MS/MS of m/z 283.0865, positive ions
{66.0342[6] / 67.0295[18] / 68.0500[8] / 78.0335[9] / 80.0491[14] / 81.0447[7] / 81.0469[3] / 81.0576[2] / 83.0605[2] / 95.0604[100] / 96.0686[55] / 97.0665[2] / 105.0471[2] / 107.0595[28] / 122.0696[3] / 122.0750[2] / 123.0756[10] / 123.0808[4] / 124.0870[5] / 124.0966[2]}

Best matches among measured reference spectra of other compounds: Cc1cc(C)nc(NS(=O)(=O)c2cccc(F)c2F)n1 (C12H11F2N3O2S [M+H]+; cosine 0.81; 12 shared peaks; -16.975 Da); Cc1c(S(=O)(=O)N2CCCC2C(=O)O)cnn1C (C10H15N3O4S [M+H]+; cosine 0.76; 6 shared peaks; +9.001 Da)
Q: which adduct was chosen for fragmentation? [M+H]+
Write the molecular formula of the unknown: C11H14N4O3S
What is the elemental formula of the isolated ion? C11H15N4O3S+
Calculate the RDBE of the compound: 7
Connectivity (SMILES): Cc1cc(C)nc(NS(=O)(=O)c2c(C)noc2C)n1
Instrument: Bruker timsTOF Pro 2
CE: 60 eV
CCS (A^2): 159.3
